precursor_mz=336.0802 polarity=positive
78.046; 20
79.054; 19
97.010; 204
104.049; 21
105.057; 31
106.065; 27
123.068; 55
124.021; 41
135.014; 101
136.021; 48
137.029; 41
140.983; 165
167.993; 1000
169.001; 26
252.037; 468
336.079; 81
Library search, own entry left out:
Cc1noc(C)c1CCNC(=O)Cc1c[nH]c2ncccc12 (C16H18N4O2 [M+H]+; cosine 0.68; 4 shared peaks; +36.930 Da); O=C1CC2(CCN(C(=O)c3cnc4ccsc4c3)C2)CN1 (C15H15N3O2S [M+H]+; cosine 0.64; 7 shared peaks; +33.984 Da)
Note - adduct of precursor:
[M+H]+
Possible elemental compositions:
C11H13N9S2 (-1.8 ppm), C12H19Cl2N5S (-2.7 ppm), C13H14ClN7S (+2.8 ppm), C9H14ClN7O5 (-4.7 ppm); 45 CHNOPSFCl formulas within 5 ppm
Which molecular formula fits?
C11H13N9S2
Write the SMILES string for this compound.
Cn1nnnc1SCc1cccc(CSc2nnnn2C)n1
Instrument:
Orbitrap ID-X
Which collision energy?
NCE 15/20/60 merged
